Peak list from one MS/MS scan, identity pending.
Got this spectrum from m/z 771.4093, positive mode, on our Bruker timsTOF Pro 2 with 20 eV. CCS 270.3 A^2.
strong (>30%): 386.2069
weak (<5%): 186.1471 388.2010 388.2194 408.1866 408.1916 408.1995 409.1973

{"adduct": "[2M+H]+", "formula": "C21H27N3O4", "smiles": "O=C(CCc1nc2ccccc2c(=O)[nH]1)N1CCC(OCC2CCCO2)CC1"}
